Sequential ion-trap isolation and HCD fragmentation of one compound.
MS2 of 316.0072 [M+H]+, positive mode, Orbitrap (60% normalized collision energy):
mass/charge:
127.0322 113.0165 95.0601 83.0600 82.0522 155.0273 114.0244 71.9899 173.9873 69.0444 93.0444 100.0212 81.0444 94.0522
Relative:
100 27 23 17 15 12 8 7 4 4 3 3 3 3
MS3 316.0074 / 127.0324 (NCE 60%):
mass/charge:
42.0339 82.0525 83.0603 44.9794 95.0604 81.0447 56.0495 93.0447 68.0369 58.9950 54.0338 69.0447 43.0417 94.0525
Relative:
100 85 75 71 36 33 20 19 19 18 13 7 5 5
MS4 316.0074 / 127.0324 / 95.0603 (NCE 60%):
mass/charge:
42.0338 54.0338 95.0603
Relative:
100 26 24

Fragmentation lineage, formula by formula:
C12H12Cl2N3OS+, minus C7H5Cl2NO gives C5H7N2S+, minus S gives C5H7N2+
- Neutral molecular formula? C12H11Cl2N3OS
- SMILES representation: Cn1ccnc1SCC(=O)Nc1cc(Cl)ccc1Cl
- What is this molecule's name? N-(2,5-dichlorophenyl)-2-[(1-methyl-1H-imidazol-2-yl)sulfanyl]acetamide
